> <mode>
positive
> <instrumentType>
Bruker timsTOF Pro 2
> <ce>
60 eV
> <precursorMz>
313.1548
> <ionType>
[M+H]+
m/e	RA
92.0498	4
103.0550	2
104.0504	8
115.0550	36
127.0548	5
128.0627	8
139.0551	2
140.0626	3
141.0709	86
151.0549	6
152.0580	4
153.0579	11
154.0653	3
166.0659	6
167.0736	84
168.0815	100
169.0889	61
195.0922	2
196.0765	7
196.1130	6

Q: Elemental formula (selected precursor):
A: C18H21N2O3+
Q: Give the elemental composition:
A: C18H20N2O3
Q: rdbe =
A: 10
Q: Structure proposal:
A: O=C(NCC(C)CC(=O)O)c1ccc(-c2ccccc2)nc1C
Q: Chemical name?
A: 3-methyl-4-[(2-methyl-6-phenylpyridin-3-yl)formamido]butanoic acid
